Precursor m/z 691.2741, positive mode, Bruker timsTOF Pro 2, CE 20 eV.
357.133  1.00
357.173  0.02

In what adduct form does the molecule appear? [2M+Na]+. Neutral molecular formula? C19H18N4O2. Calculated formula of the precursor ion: C38H36N8NaO4+.
